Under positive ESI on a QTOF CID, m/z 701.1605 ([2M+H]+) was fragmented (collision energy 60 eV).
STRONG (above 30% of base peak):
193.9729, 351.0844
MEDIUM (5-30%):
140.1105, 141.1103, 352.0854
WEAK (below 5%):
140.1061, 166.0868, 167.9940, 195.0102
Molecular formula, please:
C16H18N2O3S2
Identify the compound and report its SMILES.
O=C(O)CCC1CCCCN1C(=O)c1cnc(-c2ccsc2)s1
